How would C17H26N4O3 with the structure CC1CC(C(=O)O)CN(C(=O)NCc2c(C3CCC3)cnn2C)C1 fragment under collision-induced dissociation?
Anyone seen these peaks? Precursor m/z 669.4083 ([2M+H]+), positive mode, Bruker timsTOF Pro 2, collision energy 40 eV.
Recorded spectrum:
  137.1084 ... 257 C8H13N2+
  170.0814 ... 68 C8H12NO3+
  335.2083 ... 1000 C17H27N4O3+
Ion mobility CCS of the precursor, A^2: 242.6
